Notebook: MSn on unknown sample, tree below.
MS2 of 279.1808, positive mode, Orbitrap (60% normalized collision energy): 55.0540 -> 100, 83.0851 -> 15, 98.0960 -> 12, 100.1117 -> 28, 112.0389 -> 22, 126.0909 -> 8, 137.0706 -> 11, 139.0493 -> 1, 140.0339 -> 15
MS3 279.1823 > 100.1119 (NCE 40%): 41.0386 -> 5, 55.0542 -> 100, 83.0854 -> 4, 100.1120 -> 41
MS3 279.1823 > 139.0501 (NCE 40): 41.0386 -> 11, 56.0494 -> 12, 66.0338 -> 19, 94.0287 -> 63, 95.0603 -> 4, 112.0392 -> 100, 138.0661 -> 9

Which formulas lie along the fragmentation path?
C14H23N4O2+ -(C8H9N3O2)-> C6H14N+
Q: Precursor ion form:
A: [M+H]+
Q: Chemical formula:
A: C14H22N4O2
Q: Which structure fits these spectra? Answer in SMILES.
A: Cc1nnc(C2CC(NC(=O)N3CCCCCC3)C2)o1
